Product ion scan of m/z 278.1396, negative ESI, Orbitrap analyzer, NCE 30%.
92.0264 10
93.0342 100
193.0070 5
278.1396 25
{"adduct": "[M-H]-", "candidate_formulas": "C15H21NO4 (-0.7 ppm), C9H22N5O3P (+3.0 ppm), C16H22FNS (+4.2 ppm), C8H18F5N5 (-4.9 ppm); 9 CHNOPSFCl formulas within 5 ppm", "formula": "C15H21NO4", "fragments": "93.0342 C6H5O-, 92.0264 C6H4O-", "smiles": "CCC1COCCN1CCOc1cccc(C(=O)O)c1"}
